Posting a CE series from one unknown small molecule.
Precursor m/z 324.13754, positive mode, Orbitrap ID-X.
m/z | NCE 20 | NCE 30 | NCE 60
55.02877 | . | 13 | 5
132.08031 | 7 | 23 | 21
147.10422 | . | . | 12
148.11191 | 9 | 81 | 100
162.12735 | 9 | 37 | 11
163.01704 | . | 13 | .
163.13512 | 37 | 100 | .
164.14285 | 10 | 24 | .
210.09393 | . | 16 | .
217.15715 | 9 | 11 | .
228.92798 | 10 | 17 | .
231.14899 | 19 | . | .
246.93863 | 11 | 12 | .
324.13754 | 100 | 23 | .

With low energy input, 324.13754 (C15H22N3O3S+) is the prominent product ion; with high energy input, 148.11191 (C10H14N+) is.
Question: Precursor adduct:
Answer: [M+H]+
Question: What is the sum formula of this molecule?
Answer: C15H21N3O3S
Question: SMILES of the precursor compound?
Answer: Cc1onc(N)c1S(=O)(=O)N(C)c1ccc(C(C)(C)C)cc1
